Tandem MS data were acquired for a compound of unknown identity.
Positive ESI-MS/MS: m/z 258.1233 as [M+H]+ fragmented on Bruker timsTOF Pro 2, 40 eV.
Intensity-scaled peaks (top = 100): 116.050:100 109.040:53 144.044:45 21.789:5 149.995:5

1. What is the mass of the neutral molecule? 257.1164
2. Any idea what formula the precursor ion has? C14H16N3O2+
3. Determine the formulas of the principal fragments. 144.044 C9H6NO+, 116.050 C8H6N+, 109.040 C5H5N2O+
4. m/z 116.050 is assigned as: C8H6N+
5. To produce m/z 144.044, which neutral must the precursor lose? C5H10N2O
6. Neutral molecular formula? C14H15N3O2
7. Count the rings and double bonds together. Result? 9
8. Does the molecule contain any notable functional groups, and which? amide; lactam; benzene ring; indole
9. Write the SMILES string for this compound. O=C1CN(C(=O)c2ccc3cc[nH]c3c2)CCCN1
10. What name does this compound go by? 4-(1H-indole-6-carbonyl)-1,4-diazepan-2-one
